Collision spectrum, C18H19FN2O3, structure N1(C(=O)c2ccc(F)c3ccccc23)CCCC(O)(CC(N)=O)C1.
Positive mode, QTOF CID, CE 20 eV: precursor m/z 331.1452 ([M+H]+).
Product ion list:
{"peak_mz": [82.065,96.081,141.103,173.040,296.108,313.136,331.146],
 "y": [4,4,33,100,10,13,29],
 "assignment": ["C5H8N+","C6H10N+","C7H13N2O+","C11H6FO+","C18H15FNO2+","C18H18FN2O2+","C18H20FN2O3+"]}
CCS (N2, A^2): 173.4
